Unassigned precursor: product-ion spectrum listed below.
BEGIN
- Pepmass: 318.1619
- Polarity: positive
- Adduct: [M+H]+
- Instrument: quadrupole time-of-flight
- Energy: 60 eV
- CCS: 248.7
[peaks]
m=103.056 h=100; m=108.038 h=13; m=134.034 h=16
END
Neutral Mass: 317.1540
Fragments: 134.034 C6H4N3O+, 108.038 C7H5F+
Formula: C17H20FN3O2
Rdbe: 9
Groups: amide; methoxy; benzene ring; aryl fluoride
Smiles: c1cc(C(NC(=O)c2ccc(OC)nn2)C(C)(C)C)ccc1F
